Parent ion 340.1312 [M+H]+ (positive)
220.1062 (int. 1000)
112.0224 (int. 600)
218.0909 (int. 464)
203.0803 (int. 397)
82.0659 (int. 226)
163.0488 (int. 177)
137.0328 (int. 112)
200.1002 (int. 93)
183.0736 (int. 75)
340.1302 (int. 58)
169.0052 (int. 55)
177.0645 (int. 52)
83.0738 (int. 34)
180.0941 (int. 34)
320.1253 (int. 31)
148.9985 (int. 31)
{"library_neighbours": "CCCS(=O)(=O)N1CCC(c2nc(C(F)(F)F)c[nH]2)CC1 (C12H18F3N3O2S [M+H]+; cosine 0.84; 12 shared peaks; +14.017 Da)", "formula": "C13H20F3N3O2S", "rdbe": "4", "smiles": "CC(C)CS(=O)(=O)N1CCC(c2ncc(C(F)(F)F)[nH]2)CC1", "instrument": "Bruker timsTOF Pro 2", "collision_energy": "40 eV", "ccs": "172.0"}
